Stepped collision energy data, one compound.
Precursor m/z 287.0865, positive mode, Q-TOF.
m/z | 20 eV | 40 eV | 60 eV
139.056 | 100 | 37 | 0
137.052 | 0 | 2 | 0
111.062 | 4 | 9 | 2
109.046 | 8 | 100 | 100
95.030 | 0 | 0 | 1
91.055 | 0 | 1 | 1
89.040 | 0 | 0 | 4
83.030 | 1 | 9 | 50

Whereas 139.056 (C8H8FO+) is the most intense fragment under gentle conditions, 109.046 (C7H6F+) prevails under harsh ones.
Adduct: [M+H]+
Formula: C12H15FN2O3S
Smiles: Fc1ccc(OC)c(CSCC(=O)NC(=O)NC)c1
